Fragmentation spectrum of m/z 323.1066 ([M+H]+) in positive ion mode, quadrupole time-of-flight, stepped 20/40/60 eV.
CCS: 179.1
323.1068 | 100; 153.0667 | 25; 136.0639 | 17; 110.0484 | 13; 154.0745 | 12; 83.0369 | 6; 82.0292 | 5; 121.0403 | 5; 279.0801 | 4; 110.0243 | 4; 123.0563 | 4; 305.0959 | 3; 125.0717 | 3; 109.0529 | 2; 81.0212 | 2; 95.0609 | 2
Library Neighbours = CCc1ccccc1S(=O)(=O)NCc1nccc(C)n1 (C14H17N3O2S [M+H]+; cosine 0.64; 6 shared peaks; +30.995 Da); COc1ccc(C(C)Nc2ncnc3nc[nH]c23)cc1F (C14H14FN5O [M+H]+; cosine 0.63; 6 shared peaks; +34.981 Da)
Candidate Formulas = C15H18N2O4S (+1.8 ppm), C14H23ClO4S (-3.8 ppm), C16H11FN6O (+4.6 ppm), C14H21F2O2PS (+7.9 ppm), C13H17F3N2O2S (+9.4 ppm); 68 CHNOPSFCl formulas within 10 ppm
Formula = C15H18N2O4S
Fragments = 153.0667 C7H9N2O2+, 136.0639 C7H8N2O+, 110.0484 C5H6N2O+
Smiles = Cc1ccc(S(=O)(=O)Nc2ccc(=O)n(CCO)c2)cc1C
